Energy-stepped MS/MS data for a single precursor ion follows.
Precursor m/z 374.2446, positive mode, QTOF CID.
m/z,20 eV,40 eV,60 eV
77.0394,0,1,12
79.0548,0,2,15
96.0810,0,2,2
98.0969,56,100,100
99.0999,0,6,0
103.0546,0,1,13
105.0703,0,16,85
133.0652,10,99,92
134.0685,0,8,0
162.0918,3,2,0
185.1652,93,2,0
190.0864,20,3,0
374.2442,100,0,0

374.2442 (C21H32N3O3+) is most intense at low collision energy but is overtaken by 98.0969 (C6H12N+) at high collision energy.
Anyone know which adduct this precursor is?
[M+H]+
From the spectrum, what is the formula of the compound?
C21H31N3O3
Suggested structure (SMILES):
Cc1cc(C)cc(C(=O)NCC(=O)N2CCC(CN3CCOCC3)CC2)c1
Record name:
3,5-dimethyl-N-(2-{4-[(morpholin-4-yl)methyl]piperidin-1-yl}-2-oxoethyl)benzamide
